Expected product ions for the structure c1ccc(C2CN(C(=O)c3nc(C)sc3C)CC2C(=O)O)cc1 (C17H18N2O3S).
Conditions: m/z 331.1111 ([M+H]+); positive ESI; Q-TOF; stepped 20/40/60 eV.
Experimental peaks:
LARGE (> 30 %): 140.0168
MEDIUM (5–30 %): 70.9955 98.9904 174.0918 331.1116
SMALL (≤ 5 %): 112.0219 158.0276 313.1008
